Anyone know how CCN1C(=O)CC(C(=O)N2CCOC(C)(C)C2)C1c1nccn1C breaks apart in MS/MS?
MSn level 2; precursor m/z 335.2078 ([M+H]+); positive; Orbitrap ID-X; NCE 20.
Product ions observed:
83.0602;4 (C4H7N2+) | 86.0961;3 (C5H12N+) | 121.0760;2 (C7H9N2+) | 138.1024;29 (C7H12N3+) | 142.0860;5 (C7H12NO2+) | 155.1175;2 (C8H15N2O+) | 176.1182;3 (C10H14N3+) | 208.1441;3 (C11H18N3O+) | 220.1082;20 (C11H14N3O2+) | 224.1634;5 | 250.1189;3 (C12H16N3O3+) | 253.1548;6 (C13H21N2O3+) | 290.1500;8 (C15H20N3O3+) | 335.2076;100 (C17H27N4O3+)
